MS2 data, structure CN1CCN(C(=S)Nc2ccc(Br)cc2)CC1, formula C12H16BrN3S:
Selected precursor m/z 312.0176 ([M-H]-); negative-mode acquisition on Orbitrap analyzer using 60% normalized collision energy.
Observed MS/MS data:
[57.975]=600 CNS- | [78.918]=999 Br- | [131.991]=34 C7H2NS- | [211.917]=200 C7H3BrNS- | [312.018]=61 C12H15BrN3S-
